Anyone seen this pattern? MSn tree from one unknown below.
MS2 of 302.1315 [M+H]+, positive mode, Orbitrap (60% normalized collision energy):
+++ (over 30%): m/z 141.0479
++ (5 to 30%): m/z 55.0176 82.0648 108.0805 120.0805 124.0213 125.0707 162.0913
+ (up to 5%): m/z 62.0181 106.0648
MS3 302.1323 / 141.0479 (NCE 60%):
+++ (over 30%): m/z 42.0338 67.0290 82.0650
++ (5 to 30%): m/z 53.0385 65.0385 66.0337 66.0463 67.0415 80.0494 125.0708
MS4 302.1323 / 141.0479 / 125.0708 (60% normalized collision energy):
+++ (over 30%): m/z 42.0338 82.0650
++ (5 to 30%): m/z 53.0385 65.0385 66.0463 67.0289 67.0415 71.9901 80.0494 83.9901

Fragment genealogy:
C16H20N3OS+, minus C10H11NO gives C6H9N2S+
FORMULA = C16H19N3OS
SMILES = C(=O)(CCSc1nc(C)cc(C)n1)Nc1cccc(C)c1
